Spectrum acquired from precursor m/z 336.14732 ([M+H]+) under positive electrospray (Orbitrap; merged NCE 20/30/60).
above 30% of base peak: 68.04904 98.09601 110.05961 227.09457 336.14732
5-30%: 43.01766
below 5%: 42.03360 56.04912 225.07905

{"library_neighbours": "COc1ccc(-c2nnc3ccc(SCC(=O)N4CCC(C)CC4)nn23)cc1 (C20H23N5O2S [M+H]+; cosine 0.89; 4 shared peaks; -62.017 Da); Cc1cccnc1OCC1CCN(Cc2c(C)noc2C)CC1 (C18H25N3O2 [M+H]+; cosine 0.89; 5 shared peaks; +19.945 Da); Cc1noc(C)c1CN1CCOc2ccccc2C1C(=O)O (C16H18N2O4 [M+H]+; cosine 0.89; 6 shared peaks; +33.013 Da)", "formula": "C17H22ClN3O2", "groups": "tertiary amine, pyridine, piperidine, aryl chloride", "smiles": "n1oc(C)c(CN2CCC(COc3ccncc3Cl)CC2)c1C"}
